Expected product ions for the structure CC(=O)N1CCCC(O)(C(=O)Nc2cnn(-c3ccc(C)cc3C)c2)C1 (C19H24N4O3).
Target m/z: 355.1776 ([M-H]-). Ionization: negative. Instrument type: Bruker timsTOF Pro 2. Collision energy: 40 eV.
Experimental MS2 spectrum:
96.045 (rel. int. 2.9) C5H6NO-
98.062 (rel. int. 20.8) C5H8NO-
126.055 (rel. int. 3.4) C6H8NO2-
130.064 (rel. int. 2.5)
140.071 (rel. int. 76.0) C7H10NO2-
144.068 (rel. int. 2.6) C6H10NO3-
159.093 (rel. int. 57.4) C10H11N2-
168.066 (rel. int. 10.3) C8H10NO3-
169.077 (rel. int. 6.8) C11H9N2-
185.073 (rel. int. 2.6) C11H9N2O-
186.104 (rel. int. 43.0) C11H12N3-
187.089 (rel. int. 22.6)
214.099 (rel. int. 7.7) C12H12N3O-
313.168 (rel. int. 100.0) C17H21N4O2-
337.168 (rel. int. 4.9) C19H21N4O2-
Ion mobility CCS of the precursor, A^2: 197.6
